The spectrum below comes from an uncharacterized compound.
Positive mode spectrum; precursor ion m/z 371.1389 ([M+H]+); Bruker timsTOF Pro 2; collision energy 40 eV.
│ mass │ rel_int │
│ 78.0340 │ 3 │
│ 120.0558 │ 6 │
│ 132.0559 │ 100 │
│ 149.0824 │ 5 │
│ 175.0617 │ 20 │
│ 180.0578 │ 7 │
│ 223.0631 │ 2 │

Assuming [M+H]+, what neutral mass results? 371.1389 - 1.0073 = 370.1316 Da.
The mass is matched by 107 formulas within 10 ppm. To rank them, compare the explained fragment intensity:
C23H18N2O3 -0.3 ppm, 100%
C13H16F2N8O3 +0.8 ppm, 100%
C11H18F4N8S +1.3 ppm, 100%
C15H22N4O5S +1.4 ppm, 100%
C18H19ClN6O +2.0 ppm, 100%
In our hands C18H19ClN6O and C23H18N2O3 covered the product ions equally; we went with C18H19ClN6O (+2.0 ppm, RDBE 12).
Interpreting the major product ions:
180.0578 C10H11ClN+, loss of C8H9N5O
175.0617 C8H7N4O+, loss of C10H13ClN2
149.0824 C7H9N4+, loss of C11H11ClN2O
132.0559 C7H6N3+, loss of C11H14ClN3O
120.0558 C6H6N3+, loss of C12H14ClN3O
The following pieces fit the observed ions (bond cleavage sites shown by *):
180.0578 *C1CCN(c2cccc(Cl)c2)C1
175.0617 *C(=O)NCc1nnc2ccccn12
149.0824 *NCc1nnc2ccccn12
132.0559 *Cc1nnc2ccccn12
The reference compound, O=C(NCc1nnc2ccccn12)NC1CCN(c2cccc(Cl)c2)C1, has the formula C18H19ClN6O.
